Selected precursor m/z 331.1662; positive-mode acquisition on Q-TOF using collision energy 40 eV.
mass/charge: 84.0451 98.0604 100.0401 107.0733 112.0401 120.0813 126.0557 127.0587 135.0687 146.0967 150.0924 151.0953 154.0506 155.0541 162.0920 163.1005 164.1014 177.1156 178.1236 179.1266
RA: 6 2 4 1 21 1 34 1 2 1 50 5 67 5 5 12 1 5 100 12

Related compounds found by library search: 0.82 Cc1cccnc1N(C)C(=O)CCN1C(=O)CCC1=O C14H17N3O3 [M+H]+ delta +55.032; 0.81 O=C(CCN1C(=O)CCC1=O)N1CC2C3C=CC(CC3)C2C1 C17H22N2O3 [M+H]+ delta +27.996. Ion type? [M+H]+. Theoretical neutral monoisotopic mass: 330.1580. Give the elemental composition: C18H22N2O4. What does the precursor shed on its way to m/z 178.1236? C7H7NO3. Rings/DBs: 9. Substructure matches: amide, imide, methoxy, benzene ring. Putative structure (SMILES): COc1ccc(C)c2c1N(C(=O)CCN1C(=O)CCC1=O)CCC2.
